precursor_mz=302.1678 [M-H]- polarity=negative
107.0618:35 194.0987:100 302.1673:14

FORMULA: C17H22FN3O
PRECURSOR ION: C17H21FN3O-
FRAGMENTS: 194.0987 C11H13FNO-; 107.0618 C6H7N2-
RDBE: 8
SMILES: CC(CC(=O)NC(C)(C)c1ncc[nH]1)Cc1cccc(F)c1
INSTRUMENT: Bruker timsTOF Pro 2
COLLISION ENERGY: 20 eV
CCS: 176.6
